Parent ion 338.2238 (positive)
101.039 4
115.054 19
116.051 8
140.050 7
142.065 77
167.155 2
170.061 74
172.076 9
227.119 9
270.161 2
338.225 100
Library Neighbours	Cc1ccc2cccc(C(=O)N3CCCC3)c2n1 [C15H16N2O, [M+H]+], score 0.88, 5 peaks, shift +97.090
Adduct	[M+H]+
Neutral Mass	337.2154
Formula	C21H27N3O
Fragments	227.119 C14H15N2O+; 172.076 C11H10NO+; 170.061 C11H8NO+; 142.065 C10H8N+; 140.050 C10H6N+
Rdbe	10
Name	3-(4-cyclopentyl-1,4-diazepane-1-carbonyl)-2-methylquinoline
Smiles	Cc1nc2ccccc2cc1C(=O)N1CCCN(C2CCCC2)CC1
Instrument	Bruker timsTOF Pro 2
Collision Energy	stepped 20/40/60 eV
Ccs	184.6
